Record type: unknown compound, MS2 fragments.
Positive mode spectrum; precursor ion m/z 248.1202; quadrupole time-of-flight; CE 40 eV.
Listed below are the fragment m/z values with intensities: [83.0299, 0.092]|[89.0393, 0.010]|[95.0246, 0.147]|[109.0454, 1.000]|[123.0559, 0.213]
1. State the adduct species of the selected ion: [M+H]+
2. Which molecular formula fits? C13H14FN3O
3. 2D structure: CCn1cnc(C(=O)NCc2ccc(F)cc2)c1
